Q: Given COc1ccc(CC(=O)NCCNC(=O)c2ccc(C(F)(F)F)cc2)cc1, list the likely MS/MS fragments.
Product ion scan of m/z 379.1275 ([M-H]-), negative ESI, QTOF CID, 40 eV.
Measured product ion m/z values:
85.0407:11 106.0413:5 145.0271:100 188.0321:2 231.0750:65
Ion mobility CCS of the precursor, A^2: 185.8
